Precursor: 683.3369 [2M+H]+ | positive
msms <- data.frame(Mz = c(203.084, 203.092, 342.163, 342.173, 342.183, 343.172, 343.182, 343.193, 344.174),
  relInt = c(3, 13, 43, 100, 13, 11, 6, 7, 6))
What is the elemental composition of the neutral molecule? C18H20FN5O. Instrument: Bruker timsTOF Pro 2. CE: 40 eV. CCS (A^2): 289.9.
